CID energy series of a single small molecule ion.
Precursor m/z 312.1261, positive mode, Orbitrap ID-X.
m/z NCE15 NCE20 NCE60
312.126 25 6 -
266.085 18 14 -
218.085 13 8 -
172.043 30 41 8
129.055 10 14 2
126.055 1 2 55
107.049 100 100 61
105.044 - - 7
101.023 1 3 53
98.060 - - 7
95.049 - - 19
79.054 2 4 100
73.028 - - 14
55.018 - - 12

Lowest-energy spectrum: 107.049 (C7H7O+) on top. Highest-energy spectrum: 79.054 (C6H7+) on top.
ADDUCT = [M+H]+
FORMULA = C15H21NO4S
SMILES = CCOC(=O)CCC(=O)N1CCSC(c2ccco2)CC1
